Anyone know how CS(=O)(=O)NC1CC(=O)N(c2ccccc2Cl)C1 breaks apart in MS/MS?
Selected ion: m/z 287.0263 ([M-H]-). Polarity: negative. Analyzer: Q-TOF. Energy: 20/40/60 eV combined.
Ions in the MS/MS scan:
+++ > 30 %: 287.0256 [C11H12ClN2O3S-] 93.9965 [CH4NO2S-]
++ 5–30 %: 245.0175 [C9H10ClN2O2S-] 126.0118 [C6H5ClN-] 78.9861 [CH3O2S-] 78.9721 63.9619 [O2S-]
CCS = 171.9
